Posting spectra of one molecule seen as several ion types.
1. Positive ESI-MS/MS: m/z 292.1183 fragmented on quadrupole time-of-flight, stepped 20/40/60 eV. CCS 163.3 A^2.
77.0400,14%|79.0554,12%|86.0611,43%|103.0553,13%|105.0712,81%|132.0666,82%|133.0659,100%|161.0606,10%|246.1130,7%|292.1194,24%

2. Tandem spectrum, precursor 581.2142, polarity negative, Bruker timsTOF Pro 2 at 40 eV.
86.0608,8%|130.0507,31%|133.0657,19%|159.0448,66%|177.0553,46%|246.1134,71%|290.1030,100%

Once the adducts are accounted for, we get 291.1110 from 292.1183 as [M+H]+; 291.1107 from 581.2142 as [2M-H]-.
1. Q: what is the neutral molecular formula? C15H17NO5
2. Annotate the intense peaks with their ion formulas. from the [2M-H]- precursor, 290.1030 C15H16NO5-; 246.1134 C14H16NO3-; 159.0448 C10H7O2-; 133.0657 C9H9O-; 130.0507 C5H8NO3-
3. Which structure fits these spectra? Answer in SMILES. O=C(O)C1COCCN1C(=O)C1COc2ccccc2C1
